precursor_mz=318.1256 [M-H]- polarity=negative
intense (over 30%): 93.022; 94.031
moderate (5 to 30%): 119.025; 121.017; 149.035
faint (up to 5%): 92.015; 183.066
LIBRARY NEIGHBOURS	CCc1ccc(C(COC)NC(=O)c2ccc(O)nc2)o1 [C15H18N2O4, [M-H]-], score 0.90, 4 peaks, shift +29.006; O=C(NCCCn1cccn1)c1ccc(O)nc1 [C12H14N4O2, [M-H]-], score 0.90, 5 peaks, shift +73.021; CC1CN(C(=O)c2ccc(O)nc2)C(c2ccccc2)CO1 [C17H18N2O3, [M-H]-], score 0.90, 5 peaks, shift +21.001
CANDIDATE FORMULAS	C12H22F4NO2P (+1.4 ppm), C19H17N3O2 (+2.5 ppm), C13H19F2N3O4 (-4.7 ppm), C16H18F5N (-9.6 ppm); 42 CHNOPSFCl formulas within 10 ppm
FORMULA	C19H17N3O2
FRAGMENTS	149.035 C7H5N2O2-; 121.017 C6H3NO2-; 119.025 C6H3N2O-; 94.031 C5H4NO-; 93.022 C5H3NO-
SMILES	O=C(c1ccc(O)nc1)N1CCn2cccc2C1c1ccccc1
NAME	5-{1-phenyl-1H,2H,3H,4H-pyrrolo[1,2-a]pyrazine-2-carbonyl}pyridin-2-ol
INSTRUMENT	Bruker timsTOF Pro 2
COLLISION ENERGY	60 eV
CCS	182.8
